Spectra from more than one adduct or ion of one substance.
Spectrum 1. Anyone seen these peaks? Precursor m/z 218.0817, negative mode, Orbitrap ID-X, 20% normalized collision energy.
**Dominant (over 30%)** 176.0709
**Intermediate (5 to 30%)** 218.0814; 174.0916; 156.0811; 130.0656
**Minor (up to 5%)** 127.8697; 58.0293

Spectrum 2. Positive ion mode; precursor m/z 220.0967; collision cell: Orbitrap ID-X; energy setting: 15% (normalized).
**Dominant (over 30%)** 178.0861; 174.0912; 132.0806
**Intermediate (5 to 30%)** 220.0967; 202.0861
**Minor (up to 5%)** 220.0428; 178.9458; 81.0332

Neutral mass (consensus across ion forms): 219.0890 from 218.0817 as [M-H]-; 219.0894 from 220.0967 as [M+H]+
- Candidate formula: C12H13NO3
- Major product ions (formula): from the [M+H]+ precursor, 202.0861 C12H12NO2+; 178.0861 C10H12NO2+; 174.0912 C11H12NO+; 132.0806 C9H10N+
- Assigned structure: CC(=O)N1Cc2ccccc2CC1C(=O)O
